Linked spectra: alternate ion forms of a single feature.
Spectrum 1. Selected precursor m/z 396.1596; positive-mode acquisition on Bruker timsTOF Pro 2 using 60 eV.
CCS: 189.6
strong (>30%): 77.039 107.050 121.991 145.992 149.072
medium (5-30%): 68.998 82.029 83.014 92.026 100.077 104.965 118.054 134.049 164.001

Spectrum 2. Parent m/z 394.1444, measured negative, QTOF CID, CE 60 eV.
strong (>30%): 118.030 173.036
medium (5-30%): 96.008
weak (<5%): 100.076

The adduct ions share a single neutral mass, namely 395.1523 from 396.1596 as [M+H]+, 395.1517 from 394.1444 as [M-H]-.
Formula	C18H25N3O5S
Fragments	from the [M+H]+ precursor, 149.072 C8H9N2O+, 145.992 C4H4NO3S+, 107.050 C7H7O+, 100.077 C5H10NO+, 77.039 C6H5+
Name	2-{[3-(3-methoxyphenyl)-1,2,4-oxadiazol-5-yl]methanesulfonyl}-N,N-bis(propan-2-yl)acetamide
Smiles	COc1cccc(-c2noc(CS(=O)(=O)CC(=O)N(C(C)C)C(C)C)n2)c1
